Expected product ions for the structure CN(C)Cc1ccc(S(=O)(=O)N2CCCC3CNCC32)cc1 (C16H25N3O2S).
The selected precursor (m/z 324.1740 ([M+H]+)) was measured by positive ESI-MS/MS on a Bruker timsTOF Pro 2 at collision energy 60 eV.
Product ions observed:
m/z 68.0495 (185) [C4H6N+]  m/z 77.0391 (82) [C6H5+]  m/z 80.0493 (228) [C5H6N+]  m/z 81.0569 (85) [C5H7N+]  m/z 82.0650 (223) [C5H8N+]  m/z 84.0802 (465) [C5H10N+]  m/z 89.0387 (271) [C7H5+]  m/z 91.0546 (999) [C7H7+]  m/z 94.0652 (471) [C6H8N+]  m/z 95.0603 (320) [C5H7N2+]  m/z 95.0723 (244) [C6H9N+]  m/z 96.0809 (974) [C6H10N+]  m/z 106.0649 (115) [C7H8N+]  m/z 108.0807 (115) [C7H10N+]  m/z 110.0970 (86) [C7H12N+]  m/z 123.0919 (398) [C7H11N2+]
Collision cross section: 181.2
